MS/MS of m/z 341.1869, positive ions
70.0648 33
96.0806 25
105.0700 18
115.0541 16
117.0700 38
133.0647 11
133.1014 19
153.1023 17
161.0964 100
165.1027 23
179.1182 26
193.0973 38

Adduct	[M+H]+
Formula	C20H24N2O3
Fragments	193.0973 C10H13N2O2+, 161.0964 C11H13O+, 117.0700 C9H9+
Smiles	Cc1cc(C2CCCN2C(=O)C(C)Oc2ccc3c(c2)CCC3)no1
Instrument	Bruker timsTOF Pro 2
Collision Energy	40 eV
Ccs	186.4
